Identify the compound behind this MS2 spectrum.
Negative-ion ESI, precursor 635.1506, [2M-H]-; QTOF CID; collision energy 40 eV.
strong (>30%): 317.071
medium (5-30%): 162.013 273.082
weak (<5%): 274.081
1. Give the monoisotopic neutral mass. 318.0787
2. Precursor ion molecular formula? C28H27N8O6S2-
3. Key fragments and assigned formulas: 317.071 C14H13N4O3S-, 273.082 C13H13N4OS-, 162.013 C7H4N3S-
4. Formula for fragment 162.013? C7H4N3S-
5. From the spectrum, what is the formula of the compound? C14H14N4O3S
6. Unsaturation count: 10
7. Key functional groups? carboxylic acid; amide; piperidine; thiazole; pyrimidine
8. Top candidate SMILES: O=C(O)C1CCCN(C(=O)c2csc(-c3ncccn3)n2)C1
